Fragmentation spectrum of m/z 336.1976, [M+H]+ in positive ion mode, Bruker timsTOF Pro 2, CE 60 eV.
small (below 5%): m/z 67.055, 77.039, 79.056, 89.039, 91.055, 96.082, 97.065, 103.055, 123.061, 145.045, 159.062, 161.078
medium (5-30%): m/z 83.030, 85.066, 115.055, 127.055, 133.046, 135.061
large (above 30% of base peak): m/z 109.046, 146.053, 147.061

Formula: C19H26FNO3
Smiles: c1(F)ccc(CC2(CNC(=O)C3CCOCC3)CCCC2O)cc1
Name: N-({1-[(4-fluorophenyl)methyl]-2-hydroxycyclopentyl}methyl)oxane-4-carboxamide
